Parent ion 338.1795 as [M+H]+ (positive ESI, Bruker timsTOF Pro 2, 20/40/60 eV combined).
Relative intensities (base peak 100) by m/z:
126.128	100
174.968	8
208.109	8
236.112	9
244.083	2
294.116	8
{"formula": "C16H21F2N5O", "smiles": "CC(NCc1nnnn1-c1ccc(OC(F)F)cc1)C1CCCC1"}
